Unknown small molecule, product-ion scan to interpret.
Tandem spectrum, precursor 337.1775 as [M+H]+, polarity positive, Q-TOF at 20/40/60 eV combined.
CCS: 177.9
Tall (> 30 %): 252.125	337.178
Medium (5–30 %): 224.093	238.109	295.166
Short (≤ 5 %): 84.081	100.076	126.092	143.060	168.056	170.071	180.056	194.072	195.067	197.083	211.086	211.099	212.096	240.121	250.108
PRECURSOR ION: C18H21N6O+
FRAGMENTS: 295.166 C16H19N6+, 252.125 C14H14N5+, 238.109 C13H12N5+, 224.093 C12H10N5+, 100.076 C5H10NO+
NEUTRAL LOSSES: C2H2O (ketene) to 295.166
FORMULA: C18H20N6O
GROUPS: amide, aniline nitrogen, benzene ring, pyrazole, pyrimidine
SMILES: c1ccccc1-n1ncc2c(N3CCCN(C(C)=O)CC3)ncnc21
